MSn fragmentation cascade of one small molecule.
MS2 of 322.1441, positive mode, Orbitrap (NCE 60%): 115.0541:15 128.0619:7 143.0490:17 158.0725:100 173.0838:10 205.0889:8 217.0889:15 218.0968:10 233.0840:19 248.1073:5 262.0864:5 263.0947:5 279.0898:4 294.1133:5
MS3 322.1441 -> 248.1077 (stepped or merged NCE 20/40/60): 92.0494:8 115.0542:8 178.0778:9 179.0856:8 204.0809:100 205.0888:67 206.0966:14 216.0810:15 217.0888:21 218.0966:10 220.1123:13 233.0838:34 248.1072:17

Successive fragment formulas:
C20H20NO3+ -(C3H6O2)-> C17H14NO+
PRECURSOR_TYPE: [M+H]+. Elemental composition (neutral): C20H19NO3. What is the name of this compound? CDC25B-IN-1. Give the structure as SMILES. c1cccc2c(Nc3cccc(C(=O)OCC)c3)cc(OC)cc12.
